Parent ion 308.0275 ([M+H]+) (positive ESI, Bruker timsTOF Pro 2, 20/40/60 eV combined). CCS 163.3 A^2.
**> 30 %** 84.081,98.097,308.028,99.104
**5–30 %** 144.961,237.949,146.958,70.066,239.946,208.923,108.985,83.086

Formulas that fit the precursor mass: C12H15Cl2NO2S (+0.5 ppm), C8H7F2N5O4S (+5.0 ppm), C8H8ClF2N7S (-5.3 ppm); 70 CHNOPSFCl formulas within 10 ppm
Anyone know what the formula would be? C12H15Cl2NO2S
Annotated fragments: 237.949 C7H6Cl2NO2S+; 144.961 C6H3Cl2+; 99.104 C6H13N+; 98.097 C6H12N+; 84.081 C5H10N+
Which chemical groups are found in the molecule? sulfonamide, benzene ring, piperidine, aryl chloride
Which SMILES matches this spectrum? Clc1ccc(S(=O)(=O)N2CCCC(C)C2)cc1Cl
